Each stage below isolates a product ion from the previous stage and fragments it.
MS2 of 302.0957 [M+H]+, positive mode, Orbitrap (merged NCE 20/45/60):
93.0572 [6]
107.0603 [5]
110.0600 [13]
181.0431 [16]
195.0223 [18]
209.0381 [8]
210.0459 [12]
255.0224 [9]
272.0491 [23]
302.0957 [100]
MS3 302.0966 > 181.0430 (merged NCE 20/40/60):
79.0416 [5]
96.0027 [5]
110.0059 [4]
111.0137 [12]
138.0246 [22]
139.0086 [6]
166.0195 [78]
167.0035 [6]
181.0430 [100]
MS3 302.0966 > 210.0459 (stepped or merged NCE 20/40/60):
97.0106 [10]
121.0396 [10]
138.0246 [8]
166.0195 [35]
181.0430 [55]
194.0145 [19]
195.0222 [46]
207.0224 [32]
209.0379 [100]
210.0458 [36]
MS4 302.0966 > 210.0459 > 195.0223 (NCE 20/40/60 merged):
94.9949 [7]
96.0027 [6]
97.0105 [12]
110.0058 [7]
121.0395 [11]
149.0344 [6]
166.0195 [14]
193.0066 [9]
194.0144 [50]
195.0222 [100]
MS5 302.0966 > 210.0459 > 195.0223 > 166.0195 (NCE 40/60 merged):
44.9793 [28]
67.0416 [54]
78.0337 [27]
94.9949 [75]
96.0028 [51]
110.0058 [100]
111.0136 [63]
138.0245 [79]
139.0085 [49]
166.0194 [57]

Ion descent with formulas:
C15H16N3O2S+ -(C7H7NO)-> C8H9N2OS+
C15H16N3O2S+ -(C6H6N)-> C9H10N2O2S+ -(CH3)-> C8H7N2O2S+ -(CHO)-> C7H6N2OS+
Q: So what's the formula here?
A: C15H15N3O2S
Q: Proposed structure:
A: COc1ccc(OC)c2sc(NCc3ccccn3)nc12
